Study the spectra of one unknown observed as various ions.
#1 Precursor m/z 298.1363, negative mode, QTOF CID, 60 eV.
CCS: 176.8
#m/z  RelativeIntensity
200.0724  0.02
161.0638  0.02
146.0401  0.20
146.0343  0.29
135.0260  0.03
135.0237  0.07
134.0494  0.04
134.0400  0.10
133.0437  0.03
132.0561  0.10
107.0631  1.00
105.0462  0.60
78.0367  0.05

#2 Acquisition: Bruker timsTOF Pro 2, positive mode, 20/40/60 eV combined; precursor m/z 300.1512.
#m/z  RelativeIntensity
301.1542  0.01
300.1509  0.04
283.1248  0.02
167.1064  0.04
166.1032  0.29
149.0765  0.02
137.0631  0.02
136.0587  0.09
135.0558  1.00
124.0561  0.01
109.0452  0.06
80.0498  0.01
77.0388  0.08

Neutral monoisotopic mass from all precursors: 299.1436 from 298.1363 as [M-H]-; 299.1439 from 300.1512 as [M+H]+.
1. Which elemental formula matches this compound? C17H18FN3O
2. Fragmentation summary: from the [M+H]+ precursor, 166.1032 C10H13FN+, 135.0558 C7H7N2O+, 109.0452 C7H6F+, 77.0388 C6H5+
3. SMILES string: O=C(NC1(Cc2ccc(F)cc2)CC1)c1n[nH]c2c1CCC2
